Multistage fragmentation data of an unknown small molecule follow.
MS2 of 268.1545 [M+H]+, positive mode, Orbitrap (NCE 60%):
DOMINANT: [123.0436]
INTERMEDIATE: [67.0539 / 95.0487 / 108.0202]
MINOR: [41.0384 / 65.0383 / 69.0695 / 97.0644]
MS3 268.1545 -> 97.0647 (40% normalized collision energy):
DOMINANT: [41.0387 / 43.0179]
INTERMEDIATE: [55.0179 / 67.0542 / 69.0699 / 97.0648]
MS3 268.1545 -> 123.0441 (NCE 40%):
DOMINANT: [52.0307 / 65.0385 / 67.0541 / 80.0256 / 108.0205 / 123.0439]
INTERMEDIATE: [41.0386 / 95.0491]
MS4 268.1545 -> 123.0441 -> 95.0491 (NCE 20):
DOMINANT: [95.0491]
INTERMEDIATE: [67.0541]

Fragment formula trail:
C14H22NO4+ -(C8H13NO3)-> C6H9O+
C14H22NO4+ -(C7H15NO2)-> C7H7O2+ -(CO)-> C6H7O+
Suggest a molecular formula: C14H21NO4. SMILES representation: CCc1occc1C(=O)N(C)CC1(O)CCOCC1.
